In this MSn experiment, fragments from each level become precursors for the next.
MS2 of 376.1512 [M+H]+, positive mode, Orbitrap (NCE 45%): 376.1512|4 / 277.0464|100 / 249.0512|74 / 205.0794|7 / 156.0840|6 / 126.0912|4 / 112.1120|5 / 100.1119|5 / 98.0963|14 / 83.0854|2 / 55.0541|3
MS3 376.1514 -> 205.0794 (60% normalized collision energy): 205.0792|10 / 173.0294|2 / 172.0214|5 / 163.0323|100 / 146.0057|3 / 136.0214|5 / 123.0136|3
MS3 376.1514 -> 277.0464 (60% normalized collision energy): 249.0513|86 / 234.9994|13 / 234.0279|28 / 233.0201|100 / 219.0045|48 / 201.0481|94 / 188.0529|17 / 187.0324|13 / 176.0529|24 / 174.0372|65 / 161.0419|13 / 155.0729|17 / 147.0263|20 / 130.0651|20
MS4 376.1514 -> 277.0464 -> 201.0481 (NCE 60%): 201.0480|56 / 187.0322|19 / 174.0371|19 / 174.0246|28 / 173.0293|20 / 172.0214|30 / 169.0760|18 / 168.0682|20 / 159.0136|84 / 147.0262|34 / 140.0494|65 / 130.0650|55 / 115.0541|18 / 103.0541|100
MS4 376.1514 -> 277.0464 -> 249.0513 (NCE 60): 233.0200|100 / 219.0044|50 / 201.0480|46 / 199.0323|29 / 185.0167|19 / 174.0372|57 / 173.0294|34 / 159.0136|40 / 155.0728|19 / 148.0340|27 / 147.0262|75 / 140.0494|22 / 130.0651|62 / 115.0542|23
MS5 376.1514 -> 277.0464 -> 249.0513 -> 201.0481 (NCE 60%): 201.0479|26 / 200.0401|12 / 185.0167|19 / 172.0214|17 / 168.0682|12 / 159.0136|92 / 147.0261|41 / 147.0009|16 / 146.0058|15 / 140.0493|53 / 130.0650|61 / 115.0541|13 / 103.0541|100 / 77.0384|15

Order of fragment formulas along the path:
C19H26N3OS2+ -(C8H13NOS)-> C11H13N2S+
C19H26N3OS2+ -(C6H13N)-> C13H13N2OS2+ -(C2H4OS)-> C11H9N2S+
C19H26N3OS2+ -(C6H13N)-> C13H13N2OS2+ -(CO)-> C12H13N2S2+ -(CH4S)-> C11H9N2S+
{"formula": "C19H25N3OS2", "smiles": "CC1CCN(C(=O)CSc2ncnc3sc4c(c23)CCC(C)C4)CC1"}
